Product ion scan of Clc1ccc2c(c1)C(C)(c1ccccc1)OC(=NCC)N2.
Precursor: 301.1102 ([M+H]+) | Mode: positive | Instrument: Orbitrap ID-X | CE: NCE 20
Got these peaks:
mz 301.1108; intensity 15; ann C17H18ClN2O+ / mz 256.0525; intensity 2; ann C15H11ClNO+ / mz 230.0735; intensity 100; ann C14H13ClN+ / mz 152.0262; intensity 6; ann C8H7ClN+ / mz 46.0652; intensity 5; ann C2H8N+
